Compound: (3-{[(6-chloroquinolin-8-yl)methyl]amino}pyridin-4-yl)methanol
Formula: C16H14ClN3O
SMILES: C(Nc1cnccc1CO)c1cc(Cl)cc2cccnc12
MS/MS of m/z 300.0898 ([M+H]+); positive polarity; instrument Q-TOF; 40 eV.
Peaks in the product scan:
abundant, over 30% | 79.0427 [C5H5N+] 107.0376 123.0561 [C6H7N2O+] 124.0639 176.0268 [C10H7ClN+]
less abundant, 5 to 30% | 95.0615 [C5H7N2+] 141.0581 [C10H7N+] 178.0427 [C10H9ClN+]
Ion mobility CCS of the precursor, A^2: 171.0
